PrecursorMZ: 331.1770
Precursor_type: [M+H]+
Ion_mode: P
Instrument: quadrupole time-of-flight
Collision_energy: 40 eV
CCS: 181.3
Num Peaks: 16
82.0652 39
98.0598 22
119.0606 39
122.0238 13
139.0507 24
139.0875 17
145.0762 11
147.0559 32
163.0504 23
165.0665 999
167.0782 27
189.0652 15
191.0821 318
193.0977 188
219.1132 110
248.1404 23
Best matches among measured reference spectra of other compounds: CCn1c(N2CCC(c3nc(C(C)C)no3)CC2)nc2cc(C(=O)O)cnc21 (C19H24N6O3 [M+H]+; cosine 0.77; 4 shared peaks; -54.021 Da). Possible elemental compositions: C17H22N4O3 (+1.6 ppm), C13H28ClFN2O4 (-7.4 ppm), C17H27FO3S (+9.8 ppm); 39 CHNOPSFCl formulas within 10 ppm. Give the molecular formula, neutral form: C17H22N4O3. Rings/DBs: 9. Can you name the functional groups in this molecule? ester; tertiary amine; pyridine; piperazine. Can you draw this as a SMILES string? CCOC(=O)c1ccc(N2CCN(Cc3cc(C)on3)CC2)nc1.
